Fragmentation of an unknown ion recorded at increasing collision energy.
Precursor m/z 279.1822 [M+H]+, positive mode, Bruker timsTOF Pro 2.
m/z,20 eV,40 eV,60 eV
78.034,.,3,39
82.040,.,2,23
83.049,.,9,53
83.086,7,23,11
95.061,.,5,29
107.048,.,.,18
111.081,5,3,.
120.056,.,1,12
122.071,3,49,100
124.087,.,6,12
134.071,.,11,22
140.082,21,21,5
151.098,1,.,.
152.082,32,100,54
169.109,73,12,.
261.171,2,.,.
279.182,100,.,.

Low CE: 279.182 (C14H23N4O2+) most intense. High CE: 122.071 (C6H8N3+) most intense.
formula	C14H22N4O2
smiles	CC1(C)CC(C(=O)NCC2CCOC2c2ncn[nH]2)C1
